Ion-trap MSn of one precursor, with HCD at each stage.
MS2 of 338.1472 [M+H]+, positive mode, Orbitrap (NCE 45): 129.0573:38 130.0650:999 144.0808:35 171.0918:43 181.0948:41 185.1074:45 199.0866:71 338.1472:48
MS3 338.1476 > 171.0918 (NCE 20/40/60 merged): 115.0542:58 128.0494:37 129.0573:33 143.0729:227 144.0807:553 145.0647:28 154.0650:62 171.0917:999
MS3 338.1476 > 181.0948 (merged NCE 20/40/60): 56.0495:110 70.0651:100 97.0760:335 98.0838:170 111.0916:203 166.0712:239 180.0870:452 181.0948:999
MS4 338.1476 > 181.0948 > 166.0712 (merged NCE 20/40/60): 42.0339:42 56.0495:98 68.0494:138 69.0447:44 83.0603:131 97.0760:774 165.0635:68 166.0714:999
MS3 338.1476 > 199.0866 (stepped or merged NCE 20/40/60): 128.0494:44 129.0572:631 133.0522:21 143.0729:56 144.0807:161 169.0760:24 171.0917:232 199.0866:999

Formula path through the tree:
C17H19F3N3O+ -(C6H8F3NO)-> C11H11N2+
C17H19F3N3O+ -(C10H7NO)-> C7H12F3N2+ -(CH3)-> C6H9F3N2+
C17H19F3N3O+ -(C5H8F3N)-> C12H11N2O+
{"formula": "C17H18F3N3O", "smiles": "CC1CN(C(=O)c2ccnc3ccccc23)CCN1CC(F)(F)F"}
